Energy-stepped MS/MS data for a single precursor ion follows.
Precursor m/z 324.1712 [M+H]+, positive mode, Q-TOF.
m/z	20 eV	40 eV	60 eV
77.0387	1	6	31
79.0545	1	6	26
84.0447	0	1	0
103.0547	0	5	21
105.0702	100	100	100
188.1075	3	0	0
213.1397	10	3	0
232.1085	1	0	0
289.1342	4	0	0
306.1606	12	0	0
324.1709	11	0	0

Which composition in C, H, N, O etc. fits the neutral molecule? C19H21N3O2. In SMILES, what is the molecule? Cc1ccccc1CNc1ccccc1NC(=O)C1CCC(=O)N1. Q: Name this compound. (2R)-N-(2-{[(2-methylphenyl)methyl]amino}phenyl)-5-oxopyrrolidine-2-carboxamide.
